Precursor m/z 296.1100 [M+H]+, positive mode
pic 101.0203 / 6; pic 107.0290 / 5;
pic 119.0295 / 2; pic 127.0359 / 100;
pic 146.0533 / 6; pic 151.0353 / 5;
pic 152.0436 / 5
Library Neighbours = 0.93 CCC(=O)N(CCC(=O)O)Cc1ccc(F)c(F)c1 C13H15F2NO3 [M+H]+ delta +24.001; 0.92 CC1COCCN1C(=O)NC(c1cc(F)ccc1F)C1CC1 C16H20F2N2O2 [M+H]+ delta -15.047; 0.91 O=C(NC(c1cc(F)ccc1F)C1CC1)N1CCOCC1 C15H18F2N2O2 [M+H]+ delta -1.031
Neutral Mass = 295.1020
Formula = C15H15F2NO3
Groups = carboxylic acid, amide, benzene ring, aryl fluoride
Name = 2-{[cyclopropyl(2,5-difluorophenyl)methyl]carbamoyl}cyclopropane-1-carboxylic acid
Smiles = O=C(O)C1CC1C(=O)NC(c1cc(F)ccc1F)C1CC1
Instrument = Bruker timsTOF Pro 2
Collision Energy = 60 eV
Ccs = 167.9
